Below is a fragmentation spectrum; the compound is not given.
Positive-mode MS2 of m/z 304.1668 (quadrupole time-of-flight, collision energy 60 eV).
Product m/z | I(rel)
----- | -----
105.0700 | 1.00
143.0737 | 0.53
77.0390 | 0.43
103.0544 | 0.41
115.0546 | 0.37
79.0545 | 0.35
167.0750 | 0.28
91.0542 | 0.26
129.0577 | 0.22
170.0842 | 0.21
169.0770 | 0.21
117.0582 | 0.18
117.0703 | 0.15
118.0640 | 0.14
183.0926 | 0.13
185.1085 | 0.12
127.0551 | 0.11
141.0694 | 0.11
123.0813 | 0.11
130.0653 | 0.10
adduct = [M+H]+
precursor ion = C16H22N3O3+
fragments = 143.0737 C10H9N+; 115.0546 C9H7+; 105.0700 C8H9+; 103.0544 C8H7+; 77.0390 C6H5+
diagnostic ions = 77.0390 = phenyl
formula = C16H21N3O3
groups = amide, benzene ring
smiles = c1c(C)cc(C)cc1OCCC(=O)NC(C)c1nc(C)no1
name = 3-(3,5-dimethylphenoxy)-N-[1-(3-methyl-1,2,4-oxadiazol-5-yl)ethyl]propanamide
